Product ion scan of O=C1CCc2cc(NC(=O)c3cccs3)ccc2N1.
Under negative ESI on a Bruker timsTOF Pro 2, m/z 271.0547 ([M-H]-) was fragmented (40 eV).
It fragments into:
Mz: [82.9962, 142.0306, 143.0605, 157.0414, 159.0562, 169.0383, 169.0427, 185.0348, 185.0416, 187.0518]
y: [91, 2, 2, 10, 13, 3, 7, 14, 3, 100]
assignment: ["C4H3S-", "C9H4NO-", "C9H7N2-", "C9H5N2O-", "C9H7N2O-", "C10H5N2O-", null, null, null, "C10H7N2O2-"]
Collision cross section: 164.8
